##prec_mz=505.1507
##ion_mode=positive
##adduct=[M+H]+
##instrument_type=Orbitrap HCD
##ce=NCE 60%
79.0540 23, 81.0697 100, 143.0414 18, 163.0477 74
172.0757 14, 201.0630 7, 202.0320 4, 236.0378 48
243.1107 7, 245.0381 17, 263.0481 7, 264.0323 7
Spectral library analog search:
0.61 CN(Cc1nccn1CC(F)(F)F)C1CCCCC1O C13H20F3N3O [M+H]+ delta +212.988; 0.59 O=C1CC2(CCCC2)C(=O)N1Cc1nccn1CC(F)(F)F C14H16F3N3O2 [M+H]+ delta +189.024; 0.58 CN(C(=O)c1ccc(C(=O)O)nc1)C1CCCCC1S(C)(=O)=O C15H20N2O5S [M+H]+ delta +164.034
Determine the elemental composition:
C24H23F3N4O3S
Can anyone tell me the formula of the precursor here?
C24H24F3N4O3S+
Fragmentation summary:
163.0477 C6H6F3N2+; 81.0697 C6H9+; 79.0540 C6H7+
Annotated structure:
NC(=O)c1cc(-c2ccc(S(=O)(=O)C3CCC(Nc4ccc(C(F)(F)F)cn4)CC3)cc2)ccn1
Substance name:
CCR6 inhibitor 1
